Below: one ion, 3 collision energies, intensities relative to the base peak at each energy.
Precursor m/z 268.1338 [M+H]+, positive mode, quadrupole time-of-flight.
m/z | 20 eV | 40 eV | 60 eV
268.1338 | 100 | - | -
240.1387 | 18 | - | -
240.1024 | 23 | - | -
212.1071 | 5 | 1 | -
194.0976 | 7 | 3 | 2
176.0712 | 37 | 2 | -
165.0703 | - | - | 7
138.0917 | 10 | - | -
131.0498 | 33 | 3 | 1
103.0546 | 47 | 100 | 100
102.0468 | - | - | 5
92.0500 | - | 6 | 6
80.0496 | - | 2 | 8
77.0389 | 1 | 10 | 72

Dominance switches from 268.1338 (C17H18NO2+) to 103.0546 (C8H7+) across the collision energy range.
- So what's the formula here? C17H17NO2
- Structural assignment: CCOc1ccccc1NC(=O)C1Cc2ccccc21
